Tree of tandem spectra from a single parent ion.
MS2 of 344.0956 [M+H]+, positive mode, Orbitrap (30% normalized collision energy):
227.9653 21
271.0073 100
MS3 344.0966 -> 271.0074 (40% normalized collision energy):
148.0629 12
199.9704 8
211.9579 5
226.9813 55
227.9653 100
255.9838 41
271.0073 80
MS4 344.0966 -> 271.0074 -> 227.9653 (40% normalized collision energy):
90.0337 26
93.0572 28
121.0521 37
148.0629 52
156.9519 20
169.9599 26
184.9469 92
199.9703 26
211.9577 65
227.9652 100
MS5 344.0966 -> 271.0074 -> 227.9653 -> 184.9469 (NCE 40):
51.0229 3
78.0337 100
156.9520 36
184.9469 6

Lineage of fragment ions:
C14H23BrN3O2+ -(C4H11N)-> C10H12BrN2O2+ -(C2H5N)-> C8H7BrNO2+ -(C2H3O)-> C6H4BrNO+
Q: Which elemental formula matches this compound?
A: C14H22BrN3O2
Q: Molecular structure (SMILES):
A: CCN(CC)CCNC(=O)c1cc(Br)c(N)cc1OC
Q: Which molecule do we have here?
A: bromopride
